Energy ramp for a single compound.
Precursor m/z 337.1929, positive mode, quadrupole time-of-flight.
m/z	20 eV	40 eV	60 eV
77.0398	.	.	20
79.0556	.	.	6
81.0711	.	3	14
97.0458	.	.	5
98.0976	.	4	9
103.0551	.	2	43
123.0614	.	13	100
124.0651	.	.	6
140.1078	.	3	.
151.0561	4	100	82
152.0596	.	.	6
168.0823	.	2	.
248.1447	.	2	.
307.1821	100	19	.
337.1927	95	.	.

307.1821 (C17H24FN2O2+) rules the low-energy spectrum, and 123.0614 (C8H8F+) rules the high-energy one.
- Identify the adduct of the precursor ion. [M+H]+
- Annotated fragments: 307.1821 C17H24FN2O2+; 151.0561 C9H8FO+; 123.0614 C8H8F+; 81.0711 C6H9+
- MolecularFormula: C18H25FN2O3
- Output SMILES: CC(=O)NC1CCC(NCCc2cc(F)cc3c2OCOC3)CC1
- What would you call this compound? N-(4-{[2-(6-fluoro-2,4-dihydro-1,3-benzodioxin-8-yl)ethyl]amino}cyclohexyl)acetamide
